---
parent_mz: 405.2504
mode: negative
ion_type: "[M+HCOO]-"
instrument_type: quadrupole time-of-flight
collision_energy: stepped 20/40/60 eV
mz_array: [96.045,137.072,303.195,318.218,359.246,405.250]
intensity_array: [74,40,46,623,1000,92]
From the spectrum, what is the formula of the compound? C20H32N4O2. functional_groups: tertiary amine, urea, piperidine. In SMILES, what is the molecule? Cc1noc(C2CC2)c1NC(=O)NC1CCC(N2CCC(C)CC2)CC1.
